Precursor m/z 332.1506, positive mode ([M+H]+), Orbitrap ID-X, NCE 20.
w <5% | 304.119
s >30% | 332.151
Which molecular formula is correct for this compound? C19H17N5O
Structural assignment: CCOc1ccccc1Nc1ncnc2c1cnn2-c1ccccc1
